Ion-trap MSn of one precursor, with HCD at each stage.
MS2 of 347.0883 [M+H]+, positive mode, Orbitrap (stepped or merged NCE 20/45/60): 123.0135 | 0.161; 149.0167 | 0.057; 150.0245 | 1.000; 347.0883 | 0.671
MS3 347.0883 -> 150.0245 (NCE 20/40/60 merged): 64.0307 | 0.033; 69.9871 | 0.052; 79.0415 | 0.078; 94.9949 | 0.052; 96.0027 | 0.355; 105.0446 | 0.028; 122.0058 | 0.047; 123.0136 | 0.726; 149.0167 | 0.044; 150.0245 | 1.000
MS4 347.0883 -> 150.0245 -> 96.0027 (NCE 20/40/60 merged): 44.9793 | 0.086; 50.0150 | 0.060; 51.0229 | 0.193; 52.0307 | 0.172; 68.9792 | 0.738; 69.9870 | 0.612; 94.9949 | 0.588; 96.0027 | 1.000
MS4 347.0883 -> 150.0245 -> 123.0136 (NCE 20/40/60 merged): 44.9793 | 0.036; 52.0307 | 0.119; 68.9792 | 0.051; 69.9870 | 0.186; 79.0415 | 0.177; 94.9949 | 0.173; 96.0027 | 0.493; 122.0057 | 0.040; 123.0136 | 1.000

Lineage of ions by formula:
C17H19N2O2S2+ -(C10H13O2S)-> C7H6N2S+ -(C2H2N2)-> C5H4S+
C17H19N2O2S2+ -(C10H13O2S)-> C7H6N2S+ -(CHN)-> C6H5NS+
Molecular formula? C17H18N2O2S2
Structure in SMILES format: Cc1cc(C)c(C)c(S(=O)(=O)Nc2ccc3ncsc3c2)c1C
